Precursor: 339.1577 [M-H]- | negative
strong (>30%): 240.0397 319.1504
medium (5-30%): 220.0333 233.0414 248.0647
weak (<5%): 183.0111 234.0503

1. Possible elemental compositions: C19H23F3O2 (-0.1 ppm), C14H21FN6O3 (-2.8 ppm), C15H33O2PS2 (-2.9 ppm), C16H24F4O3 (-3.5 ppm), C16H25ClN4O2 (-4.8 ppm); 25 CHNOPSFCl formulas within 5 ppm
2. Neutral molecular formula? C19H23F3O2
3. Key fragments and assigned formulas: 319.1504 C19H21F2O2-, 234.0503 C13H8F2O2-
4. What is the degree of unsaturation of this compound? 7
5. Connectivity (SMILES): C(F)(F)(F)C1=CC(=CCCCCCCCC)c2cc(O)c(O)cc21
6. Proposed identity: (E/Z)-E64FC26
7. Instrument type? Orbitrap ID-X
8. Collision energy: NCE 45%
